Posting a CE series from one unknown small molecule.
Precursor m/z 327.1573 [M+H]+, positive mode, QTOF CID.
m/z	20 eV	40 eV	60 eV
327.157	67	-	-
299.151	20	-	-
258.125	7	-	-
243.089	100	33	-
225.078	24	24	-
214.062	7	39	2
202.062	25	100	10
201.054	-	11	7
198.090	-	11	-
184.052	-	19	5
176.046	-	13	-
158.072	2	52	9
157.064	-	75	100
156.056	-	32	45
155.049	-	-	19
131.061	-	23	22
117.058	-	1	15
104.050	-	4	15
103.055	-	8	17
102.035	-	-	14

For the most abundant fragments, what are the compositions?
214.062 C11H8N3O2+; 202.062 C10H8N3O2+; 184.052 C10H6N3O+; 158.072 C9H8N3+; 156.056 C9H6N3+
Neutral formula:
C16H18N6O2
Inferred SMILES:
n1nc(C=Cc2cc(C(=O)O)c3cnn(C(C)CC)c3n2)cn1C
